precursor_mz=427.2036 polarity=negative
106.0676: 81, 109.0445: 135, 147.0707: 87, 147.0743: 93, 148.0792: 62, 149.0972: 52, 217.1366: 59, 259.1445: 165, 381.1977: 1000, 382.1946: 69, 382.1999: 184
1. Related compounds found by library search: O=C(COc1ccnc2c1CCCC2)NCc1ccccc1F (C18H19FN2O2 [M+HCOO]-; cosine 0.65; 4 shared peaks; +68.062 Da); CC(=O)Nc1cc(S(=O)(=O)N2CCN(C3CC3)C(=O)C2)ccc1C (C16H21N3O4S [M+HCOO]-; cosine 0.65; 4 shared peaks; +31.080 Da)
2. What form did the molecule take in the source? [M+HCOO]-
3. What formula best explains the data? C23H27FN2O2
4. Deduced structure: CC(=O)Nc1ccc(CC(=O)N(CCc2ccc(F)cc2)C2CCCC2)cc1
5. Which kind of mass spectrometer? Bruker timsTOF Pro 2
6. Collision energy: 40 eV
7. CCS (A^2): 207.0
